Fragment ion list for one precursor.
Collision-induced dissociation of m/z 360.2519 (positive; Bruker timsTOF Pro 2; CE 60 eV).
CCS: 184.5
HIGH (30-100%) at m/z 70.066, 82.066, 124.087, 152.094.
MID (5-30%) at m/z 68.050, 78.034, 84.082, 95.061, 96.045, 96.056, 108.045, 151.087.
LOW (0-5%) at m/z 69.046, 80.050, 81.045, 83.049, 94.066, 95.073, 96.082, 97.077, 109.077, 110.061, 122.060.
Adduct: [M+H]+
Formula: C18H29N7O
Smiles: CN(C)Cc1cc(OC2CCN(Cc3nnnn3C(C)(C)C)C2)ccn1
